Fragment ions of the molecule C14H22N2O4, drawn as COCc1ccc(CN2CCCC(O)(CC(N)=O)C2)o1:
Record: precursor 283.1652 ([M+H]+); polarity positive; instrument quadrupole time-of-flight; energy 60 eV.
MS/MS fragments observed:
m/e	Rel. Int.
97.0655	100
81.0344	48
82.0421	45
94.0418	31
96.0813	27
125.0610	12
109.0293	10
67.0549	10
77.0394	7
79.0548	7
82.0664	6
95.0494	6
110.0367	6
80.0505	5
146.0970	4
CCS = 165.3
